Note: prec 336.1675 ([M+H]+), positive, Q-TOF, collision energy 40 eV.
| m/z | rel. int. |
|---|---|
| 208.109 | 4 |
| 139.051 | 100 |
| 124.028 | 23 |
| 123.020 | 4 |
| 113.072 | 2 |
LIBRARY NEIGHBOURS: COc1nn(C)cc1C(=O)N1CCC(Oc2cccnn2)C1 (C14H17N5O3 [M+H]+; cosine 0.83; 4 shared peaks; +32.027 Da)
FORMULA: C15H21N5O4
SMILES: CCn1cc(OC2COCC2NC(=O)c2cnn(C)c2OC)cn1
